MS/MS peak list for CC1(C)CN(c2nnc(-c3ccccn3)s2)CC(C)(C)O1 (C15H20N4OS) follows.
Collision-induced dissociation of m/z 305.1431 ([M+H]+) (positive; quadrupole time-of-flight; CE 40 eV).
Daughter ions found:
m/z | RA
105.0453 | 236
179.0395 | 234
190.0442 | 193
217.0548 | 999
231.0709 | 201
232.0785 | 345
233.0864 | 329
287.1333 | 290
